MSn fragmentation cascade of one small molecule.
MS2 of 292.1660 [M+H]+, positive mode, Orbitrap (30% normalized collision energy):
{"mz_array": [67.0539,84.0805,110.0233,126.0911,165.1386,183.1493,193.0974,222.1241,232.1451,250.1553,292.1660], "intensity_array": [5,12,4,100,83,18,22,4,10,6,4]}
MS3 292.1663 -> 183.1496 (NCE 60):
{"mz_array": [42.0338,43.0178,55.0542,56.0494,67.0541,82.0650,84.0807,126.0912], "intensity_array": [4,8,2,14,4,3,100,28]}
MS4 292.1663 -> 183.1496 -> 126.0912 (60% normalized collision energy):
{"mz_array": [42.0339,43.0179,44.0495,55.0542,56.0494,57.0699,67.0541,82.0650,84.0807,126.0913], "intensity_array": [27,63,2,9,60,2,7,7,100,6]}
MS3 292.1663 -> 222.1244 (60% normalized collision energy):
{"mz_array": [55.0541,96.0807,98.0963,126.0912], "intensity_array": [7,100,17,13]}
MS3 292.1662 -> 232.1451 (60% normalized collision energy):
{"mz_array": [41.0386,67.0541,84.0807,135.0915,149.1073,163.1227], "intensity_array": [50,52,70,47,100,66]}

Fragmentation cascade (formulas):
C15H22N3O3+ -(C5H3NO2)-> C10H19N2O+ -(C3H7N)-> C7H12NO+
C15H22N3O3+ -(C4H6O)-> C11H16N3O2+
C15H22N3O3+ -(C2H4O2)-> C13H18N3O+
Give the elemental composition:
C15H21N3O3
Top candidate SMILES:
CC(=O)N(CC1CCCN1C(=O)Cc1ccon1)C1CC1
